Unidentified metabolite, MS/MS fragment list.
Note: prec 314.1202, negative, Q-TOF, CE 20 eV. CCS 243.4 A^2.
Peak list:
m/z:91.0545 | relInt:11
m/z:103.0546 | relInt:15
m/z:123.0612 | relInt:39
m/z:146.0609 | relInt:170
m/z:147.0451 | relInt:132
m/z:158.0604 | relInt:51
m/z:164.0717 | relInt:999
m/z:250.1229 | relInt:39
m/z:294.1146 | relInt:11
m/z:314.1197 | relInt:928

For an [M-H]- ion, the uncharged species has mass 314.1202 + 1.0073 = 315.1275 Da.
Accurate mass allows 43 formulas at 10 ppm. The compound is C18H18FNO3 (+1.3 ppm, 10 rings plus double bonds).
Interpretation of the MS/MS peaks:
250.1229 C17H16NO-, loss of CHFO2
164.0717 C9H10NO2-, loss of C9H7FO
158.0604 C10H8NO-, loss of C8H9FO2
147.0451 C9H7O2-, loss of C9H10FNO
146.0609 C9H8NO-, loss of C9H9FO2
123.0612 C8H8F-, loss of C10H9NO3
Fragment-to-structure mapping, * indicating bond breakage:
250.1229 *c1ccccc1C(C)C(=O)NC(*)Cc1ccccc1
164.0717 *NC(Cc1ccccc1)C(=O)O
147.0451 *C(Cc1ccccc1)C(=O)O
123.0612 *C(C)c1ccccc1F
So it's CC(C(=O)NC(Cc1ccccc1)C(=O)O)c1ccccc1F, which fits C18H18FNO3.
